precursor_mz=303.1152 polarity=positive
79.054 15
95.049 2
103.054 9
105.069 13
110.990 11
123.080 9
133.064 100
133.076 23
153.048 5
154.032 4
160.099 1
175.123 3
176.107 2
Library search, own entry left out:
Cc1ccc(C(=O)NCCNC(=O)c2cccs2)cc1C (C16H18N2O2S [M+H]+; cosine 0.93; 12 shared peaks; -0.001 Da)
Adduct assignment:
[M+H]+
Candidate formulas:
C11H18F4N2OS (+1.1 ppm), C13H22ClF3S (-1.2 ppm), C16H18N2O2S (-3.2 ppm), C14H17F3N2S (+4.9 ppm); 25 CHNOPSFCl formulas within 5 ppm
Neutral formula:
C16H18N2O2S
Parent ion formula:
C16H19N2O2S+
Predicted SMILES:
CCc1ccc(C(=O)NCCNC(=O)c2cccs2)cc1
Instrument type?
Orbitrap ID-X
Energy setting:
NCE 60%
